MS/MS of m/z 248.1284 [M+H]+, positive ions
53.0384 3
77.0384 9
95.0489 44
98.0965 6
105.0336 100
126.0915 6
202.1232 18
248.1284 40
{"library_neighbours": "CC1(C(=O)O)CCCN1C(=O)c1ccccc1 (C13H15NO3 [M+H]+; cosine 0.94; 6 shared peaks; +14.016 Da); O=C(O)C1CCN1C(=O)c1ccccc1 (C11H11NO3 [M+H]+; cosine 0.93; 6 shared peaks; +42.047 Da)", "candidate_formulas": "C14H17NO3 (+1.1 ppm), C7H17N7OS (-1.6 ppm), C12H19F2NS (+2.0 ppm), C9H18ClN5O (+4.6 ppm); 5 CHNOPSFCl formulas within 5 ppm", "formula": "C14H17NO3", "fragments": "202.1232 C13H16NO+; 126.0915 C7H12NO+; 105.0336 C7H5O+; 98.0965 C6H12N+; 95.0489 C6H7O+; 77.0384 C6H5+", "diagnostic_ions": "105.0336 = benzoyl; 77.0384 = phenyl", "smiles": "CC1(C(=O)O)CCN(C(=O)c2ccccc2)CC1", "instrument": "Orbitrap ID-X", "collision_energy": "merged NCE 20/30/60"}
